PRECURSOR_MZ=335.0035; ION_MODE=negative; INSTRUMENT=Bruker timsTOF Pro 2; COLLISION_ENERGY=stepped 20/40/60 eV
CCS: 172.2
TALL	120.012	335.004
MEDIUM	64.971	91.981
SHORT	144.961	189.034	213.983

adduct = [M-H]-
formula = C12H14Cl2N2O3S
smiles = O=C(NCCN1CCCS1(=O)=O)c1cc(Cl)cc(Cl)c1
